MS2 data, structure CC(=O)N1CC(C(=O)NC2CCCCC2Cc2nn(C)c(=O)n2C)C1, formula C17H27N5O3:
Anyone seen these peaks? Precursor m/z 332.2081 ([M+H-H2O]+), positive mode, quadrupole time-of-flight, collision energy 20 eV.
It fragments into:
Ion m/z|Intensity (%)|annotation
108.045|100|C6H6NO+
208.145|11|C11H18N3O+
251.151|16|C12H19N4O2+
332.208|47|C17H26N5O2+
